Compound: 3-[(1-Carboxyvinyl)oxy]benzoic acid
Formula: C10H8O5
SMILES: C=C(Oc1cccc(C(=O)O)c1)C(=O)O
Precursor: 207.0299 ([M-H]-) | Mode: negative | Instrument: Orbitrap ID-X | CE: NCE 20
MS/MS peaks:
[(87.0085 195) [C3H3O3-]  (93.0343 243) [C6H5O-]  (99.0085 40)  (135.0450 574) [C8H7O2-]  (137.0241 1000) [C7H5O3-]  (163.0399 25) [C9H7O3-]  (179.0347 115) [C9H7O4-]]
